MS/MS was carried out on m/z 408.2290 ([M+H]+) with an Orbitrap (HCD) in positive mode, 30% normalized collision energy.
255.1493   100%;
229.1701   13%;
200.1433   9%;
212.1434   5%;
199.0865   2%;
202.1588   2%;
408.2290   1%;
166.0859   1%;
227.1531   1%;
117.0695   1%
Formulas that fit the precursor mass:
C18H35Cl2N5O (-0.4 ppm), C24H29N3O3 (+2.0 ppm), C14H30FN9O2S (-2.4 ppm); 34 CHNOPSFCl formulas within 5 ppm
Formula:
C24H29N3O3
Unsaturation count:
12
What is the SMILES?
COc1ccc(OC)c(NC(=O)N2CCc3cn(CC(C)C)c4cccc(c34)C2)c1
So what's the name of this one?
N-(2,5-dimethoxyphenyl)-1-isobutyl-1,3,4,6-tetrahydro-5H-azepino[5,4,3-cd]indole-5-carboxamide
